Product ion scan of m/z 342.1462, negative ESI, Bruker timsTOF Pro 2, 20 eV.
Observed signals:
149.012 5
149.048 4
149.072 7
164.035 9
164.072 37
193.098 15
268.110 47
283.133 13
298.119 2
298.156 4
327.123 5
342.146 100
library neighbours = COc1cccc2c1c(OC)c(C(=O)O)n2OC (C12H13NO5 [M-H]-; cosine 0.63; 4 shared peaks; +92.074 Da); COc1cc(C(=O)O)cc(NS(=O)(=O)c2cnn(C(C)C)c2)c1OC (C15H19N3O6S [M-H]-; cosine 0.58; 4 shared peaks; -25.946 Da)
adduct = [M-H]-
neutral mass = 343.1532
formula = C18H21N3O4
fragments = 268.110 C15H14N3O2-; 193.098 C10H13N2O2-; 164.072 C9H10NO2-; 164.035 C8H6NO3-; 149.072 C8H9N2O-
smiles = C(=O)(c1n[nH]c2c1CC(C)OC2C)N1CCOc2cc(OC)ccc21
